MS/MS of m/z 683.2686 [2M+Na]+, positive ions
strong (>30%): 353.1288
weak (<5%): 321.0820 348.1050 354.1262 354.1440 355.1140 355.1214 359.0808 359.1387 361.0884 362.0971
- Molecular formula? C18H22N2O2S
- MS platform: Bruker timsTOF Pro 2
- Which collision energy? 40 eV
- Collision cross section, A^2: 254.9
